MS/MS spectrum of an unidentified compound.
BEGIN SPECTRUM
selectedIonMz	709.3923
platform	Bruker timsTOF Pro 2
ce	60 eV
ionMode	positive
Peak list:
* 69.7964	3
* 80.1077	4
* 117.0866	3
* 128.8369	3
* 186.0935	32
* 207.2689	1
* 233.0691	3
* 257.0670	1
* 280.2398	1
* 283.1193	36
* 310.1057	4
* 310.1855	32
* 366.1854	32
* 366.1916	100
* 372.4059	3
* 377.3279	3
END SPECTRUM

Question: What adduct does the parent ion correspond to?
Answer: [2M+Na]+
Question: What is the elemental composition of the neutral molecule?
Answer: C18H25N5O2
Question: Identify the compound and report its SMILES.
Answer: COc1ccccc1CCN(C)C(=O)c1cn(C2CCNCC2)nn1
